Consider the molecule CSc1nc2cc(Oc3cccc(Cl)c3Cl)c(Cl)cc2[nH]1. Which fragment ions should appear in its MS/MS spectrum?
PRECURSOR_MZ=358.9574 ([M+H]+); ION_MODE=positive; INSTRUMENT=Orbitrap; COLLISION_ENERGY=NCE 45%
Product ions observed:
INTENSE [above 30% of base peak]:
198.0011	273.9959 [C13H7ClN2OS+]	343.9333 [C13H7Cl3N2OS+]
MODERATE [5-30%]:
165.0213	196.9932 [C8H6ClN2S+]	198.9724 [C7H4ClN2OS+]	250.9895	276.9928 [C13H7Cl2N2O+]	308.9648 [C13H7Cl2N2OS+]	358.9566 [C14H10Cl3N2OS+]
FAINT [below 5%]:
163.0323 [C8H7N2S+]	242.0237 [C13H7ClN2O+]	272.9879 [C13H6ClN2OS+]	280.9700 [C12H7Cl2N2S+]	307.9563 [C13H6Cl2N2OS+]	311.9616 [C13H7Cl3N2O+]
